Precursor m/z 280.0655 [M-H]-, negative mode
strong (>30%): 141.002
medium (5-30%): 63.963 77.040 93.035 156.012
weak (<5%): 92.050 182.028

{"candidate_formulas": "C13H15NO4S (+2.1 ppm), C8H10F3N5O3 (-2.8 ppm), C10H14ClF2N3O2 (-5.3 ppm), C9H8F5N5 (+9.9 ppm); 31 CHNOPSFCl formulas within 10 ppm", "formula": "C13H15NO4S", "fragments": "156.012 C6H6NO2S-, 141.002 C6H5O2S-, 77.040 C6H5-", "smiles": "O=C(O)C1C2CCC(C2)N1S(=O)(=O)c1ccccc1", "name": "2-(benzenesulfonyl)-2-azabicyclo[2.2.1]heptane-3-carboxylic acid", "instrument": "Bruker timsTOF Pro 2", "collision_energy": "40 eV", "ccs": "161.5"}
